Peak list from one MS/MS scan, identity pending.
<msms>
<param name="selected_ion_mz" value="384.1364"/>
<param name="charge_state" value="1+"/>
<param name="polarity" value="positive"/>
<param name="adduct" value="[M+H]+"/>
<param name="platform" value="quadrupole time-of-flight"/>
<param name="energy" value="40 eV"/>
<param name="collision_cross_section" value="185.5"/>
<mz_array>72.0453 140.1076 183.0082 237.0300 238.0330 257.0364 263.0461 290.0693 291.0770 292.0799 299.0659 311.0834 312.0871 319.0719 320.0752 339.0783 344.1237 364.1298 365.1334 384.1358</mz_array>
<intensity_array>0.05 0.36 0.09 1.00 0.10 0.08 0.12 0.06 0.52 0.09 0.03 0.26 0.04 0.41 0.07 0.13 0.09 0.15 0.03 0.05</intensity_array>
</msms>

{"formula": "C18H20F3N3OS", "smiles": "CN(C)C(=O)C1CCN(c2nc(-c3ccccc3C(F)(F)F)cs2)CC1"}
